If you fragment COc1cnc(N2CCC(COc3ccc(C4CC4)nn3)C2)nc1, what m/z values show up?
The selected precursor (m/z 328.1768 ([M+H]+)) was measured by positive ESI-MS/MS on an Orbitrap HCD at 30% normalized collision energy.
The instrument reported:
+++, >30%	192.113 [C10H14N3O+], 138.066 [C6H8N3O+]
++, 5-30%	328.177 [C17H22N5O2+], 164.082 [C8H10N3O+]
+, <5%	191.118 [C11H15N2O+], 203.118 [C12H15N2O+], 190.098 [C10H12N3O+], 177.102 [C10H13N2O+]
